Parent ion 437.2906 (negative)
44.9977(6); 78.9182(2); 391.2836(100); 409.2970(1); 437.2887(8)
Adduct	[M+HCOO]-
Formula	C24H40O4
Class	Bile acids, alcohols and derivatives
Np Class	Terpenoids; Steroids
Smiles	CC(CCC(=O)O)C1CCC2C3C(O)CC4CC(O)CCC4(C)C3CCC12C
Instrument	Orbitrap ID-X
Collision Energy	NCE 15%
